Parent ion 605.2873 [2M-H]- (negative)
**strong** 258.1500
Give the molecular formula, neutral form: C17H21NO4
Determine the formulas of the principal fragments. 258.1500 C16H20NO2-
Connectivity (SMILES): c1(NC(=O)C2CC2C2CCOCC2)ccc(CC(=O)O)cc1
Instrument: Bruker timsTOF Pro 2
Which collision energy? 40 eV
Collision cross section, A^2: 241.4
